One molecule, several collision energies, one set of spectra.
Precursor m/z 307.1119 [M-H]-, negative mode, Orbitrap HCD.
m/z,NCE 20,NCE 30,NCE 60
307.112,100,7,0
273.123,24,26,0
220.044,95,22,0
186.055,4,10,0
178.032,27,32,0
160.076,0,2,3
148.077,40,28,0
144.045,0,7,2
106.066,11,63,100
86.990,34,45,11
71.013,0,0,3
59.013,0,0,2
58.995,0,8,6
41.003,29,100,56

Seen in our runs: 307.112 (C15H19N2O3S-) tops the low-energy scan, 106.066 (C7H8N-) tops the high-energy scan.
Assigned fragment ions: 220.044 C11H10NO2S-; 178.032 C9H8NOS-; 148.077 C9H10NO-; 106.066 C7H8N-; 86.990 C3H3OS-; 41.003 C2HO-. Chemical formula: C15H20N2O3S. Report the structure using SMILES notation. O=C(CSCC(=O)N1CCOCC1)Nc1ccc(C)cc1.
